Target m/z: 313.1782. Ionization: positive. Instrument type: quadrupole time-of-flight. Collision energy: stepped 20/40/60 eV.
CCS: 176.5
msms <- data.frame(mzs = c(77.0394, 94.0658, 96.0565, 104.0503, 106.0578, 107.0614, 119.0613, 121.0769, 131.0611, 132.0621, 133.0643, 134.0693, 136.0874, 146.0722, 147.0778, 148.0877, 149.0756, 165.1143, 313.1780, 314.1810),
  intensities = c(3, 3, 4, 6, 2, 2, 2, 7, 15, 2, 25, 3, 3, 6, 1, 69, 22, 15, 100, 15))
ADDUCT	[M+H]+
FORMULA	C16H20N6O
GROUPS	amide, pyrrolidine, pyrimidine
SMILES	CC(C)c1ncncc1C(=O)N1CCCC1c1ccc(N)nn1
